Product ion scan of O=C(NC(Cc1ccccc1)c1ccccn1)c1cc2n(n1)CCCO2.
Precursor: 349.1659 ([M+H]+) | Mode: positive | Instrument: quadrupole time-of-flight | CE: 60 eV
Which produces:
strong (>30%): 151.0506 167.0733 180.0812 182.0967
medium (5-30%): 78.0345 107.0610 117.0577
weak (<5%): 95.0247
